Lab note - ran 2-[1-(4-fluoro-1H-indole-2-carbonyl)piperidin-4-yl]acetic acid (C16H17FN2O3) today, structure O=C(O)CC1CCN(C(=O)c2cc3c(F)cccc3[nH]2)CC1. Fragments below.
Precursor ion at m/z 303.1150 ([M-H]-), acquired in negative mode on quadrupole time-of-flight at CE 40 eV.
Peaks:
114.034 | 50 C8H4N-; 133.033 | 145 C8H4FN-; 134.041 | 1000 C8H5FN-; 177.047 | 49 C9H6FN2O-; 259.126 | 469 C15H16FN2O-; 285.105 | 32 C16H14FN2O2-
